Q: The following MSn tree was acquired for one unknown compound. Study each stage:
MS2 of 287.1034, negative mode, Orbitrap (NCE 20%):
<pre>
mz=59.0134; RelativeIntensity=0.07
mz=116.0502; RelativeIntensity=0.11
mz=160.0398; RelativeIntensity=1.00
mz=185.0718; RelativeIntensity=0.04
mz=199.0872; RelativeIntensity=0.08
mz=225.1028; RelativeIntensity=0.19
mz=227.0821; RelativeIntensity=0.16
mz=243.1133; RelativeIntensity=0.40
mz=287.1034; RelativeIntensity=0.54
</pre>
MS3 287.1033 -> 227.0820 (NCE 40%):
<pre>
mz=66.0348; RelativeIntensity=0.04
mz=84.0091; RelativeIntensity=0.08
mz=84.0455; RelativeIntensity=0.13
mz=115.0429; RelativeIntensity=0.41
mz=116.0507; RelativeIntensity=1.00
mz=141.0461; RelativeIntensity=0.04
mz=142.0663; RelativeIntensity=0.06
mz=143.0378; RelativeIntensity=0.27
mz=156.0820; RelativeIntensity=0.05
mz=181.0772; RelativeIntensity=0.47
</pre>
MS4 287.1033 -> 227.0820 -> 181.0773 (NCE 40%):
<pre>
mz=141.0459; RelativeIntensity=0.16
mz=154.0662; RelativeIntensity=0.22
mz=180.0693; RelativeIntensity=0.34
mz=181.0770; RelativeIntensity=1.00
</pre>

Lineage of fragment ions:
C15H15N2O4- -(C2H4O2)-> C13H11N2O2- -(CH2O2)-> C12H9N2-
adduct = [M-H]-
formula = C15H16N2O4
smiles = O=C(O)CC1CN(C(=O)c2cc3ccccc3[nH]2)CCO1
